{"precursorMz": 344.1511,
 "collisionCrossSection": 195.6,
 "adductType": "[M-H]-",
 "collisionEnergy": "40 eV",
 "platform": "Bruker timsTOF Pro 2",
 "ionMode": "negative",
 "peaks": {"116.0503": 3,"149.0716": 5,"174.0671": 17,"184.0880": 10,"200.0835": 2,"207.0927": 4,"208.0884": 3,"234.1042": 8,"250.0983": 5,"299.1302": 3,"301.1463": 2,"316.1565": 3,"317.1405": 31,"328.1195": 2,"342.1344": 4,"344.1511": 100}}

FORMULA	C20H19N5O
SMILES	Oc1nc(C2CC2)nc2c1CN(c1ccnc(Cc3ccccc3)n1)C2
